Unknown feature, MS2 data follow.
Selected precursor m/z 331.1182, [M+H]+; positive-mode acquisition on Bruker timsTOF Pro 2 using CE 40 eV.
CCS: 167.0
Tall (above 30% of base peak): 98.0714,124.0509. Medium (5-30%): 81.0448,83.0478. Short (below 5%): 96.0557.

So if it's [M+H]+, the molecule itself is 331.1182 - 1.0073 = 330.1109 Da.
Taking C14H14F4N4O from the 70 candidates at 10 ppm (+1.7 ppm error, RDBE 8).
Here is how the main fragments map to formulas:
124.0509 C5H6N3O+, loss of C9H9F4N
98.0714 C4H8N3+, loss of C10H7F4NO
96.0557 C4H6N3+, loss of C10H9F4NO
81.0448 C4H5N2+, loss of C10H10F4N2O
Suggested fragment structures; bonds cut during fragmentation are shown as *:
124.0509 *C(=O)Nc1ccnn1C
98.0714 *Nc1ccnn1C
96.0557 *Nc1ccnn1C
81.0448 *c1ccnn1C
We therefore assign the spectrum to Cn1nccc1NC(=O)NC(C)(c1ccc(F)cc1)C(F)(F)F, a compound of formula C14H14F4N4O.
